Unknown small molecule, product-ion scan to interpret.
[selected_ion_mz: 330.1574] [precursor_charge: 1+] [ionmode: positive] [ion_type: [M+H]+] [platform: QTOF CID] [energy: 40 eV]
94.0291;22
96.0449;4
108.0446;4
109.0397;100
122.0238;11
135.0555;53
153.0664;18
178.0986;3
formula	C16H19N5O3
name	N-methyl-4-{[1-(1-methyl-1H-pyrazole-5-carbonyl)pyrrolidin-3-yl]oxy}pyridine-2-carboxamide
smiles	CNC(=O)c1cc(OC2CCN(C(=O)c3ccnn3C)C2)ccn1
